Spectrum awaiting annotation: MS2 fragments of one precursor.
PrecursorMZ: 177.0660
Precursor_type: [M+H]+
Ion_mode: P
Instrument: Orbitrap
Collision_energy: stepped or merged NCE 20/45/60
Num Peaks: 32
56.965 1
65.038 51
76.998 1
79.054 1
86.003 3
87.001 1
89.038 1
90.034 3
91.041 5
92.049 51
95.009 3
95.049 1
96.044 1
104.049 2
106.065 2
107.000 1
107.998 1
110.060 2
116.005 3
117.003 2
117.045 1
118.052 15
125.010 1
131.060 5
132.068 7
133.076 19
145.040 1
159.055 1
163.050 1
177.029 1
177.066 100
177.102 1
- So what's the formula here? C9H8N2O2
- Top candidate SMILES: Cn1nc2ccccc2c1C(=O)O
